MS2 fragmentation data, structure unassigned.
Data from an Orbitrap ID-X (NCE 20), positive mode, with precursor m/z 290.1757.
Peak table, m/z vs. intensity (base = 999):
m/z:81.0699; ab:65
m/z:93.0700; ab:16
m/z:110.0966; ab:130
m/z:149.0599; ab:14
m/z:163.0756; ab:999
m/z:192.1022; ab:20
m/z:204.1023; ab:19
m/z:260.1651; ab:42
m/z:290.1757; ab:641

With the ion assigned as [M+H]+, the free molecule has mass 290.1757 - 1.0073 = 289.1684.
Tolerance 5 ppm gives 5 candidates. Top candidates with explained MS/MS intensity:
C10H23N7OS -0.2 ppm, 19%
C14H24FNO4 -1.8 ppm, 16%
C17H23NO3 +2.2 ppm, 100%
C15H25F2NS +2.9 ppm, 16%
C7H21F2N7O3 +3.6 ppm, 5%
The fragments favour C17H23NO3 (+2.2 ppm; RDBE 7).
Formulas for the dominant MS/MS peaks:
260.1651 C16H22NO2+, loss of formaldehyde (CH2O)
163.0756 C10H11O2+, loss of C7H13NO
110.0966 C7H12N+, loss of C10H12O3
81.0699 C6H9+, loss of C11H15NO3
Fragment-to-structure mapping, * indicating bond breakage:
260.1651 *CC1(*)CCN(C(=O)c2ccc(C)c(OCC)c2)CC1
163.0756 *C(=O)c1ccc(C)c(OCC)c1
Identity: 7-(3-ethoxy-4-methylbenzoyl)-1-oxa-7-azaspiro[3.5]nonane, C17H23NO3, structure CCOc1cc(C(=O)N2CCC3(CCO3)CC2)ccc1C.
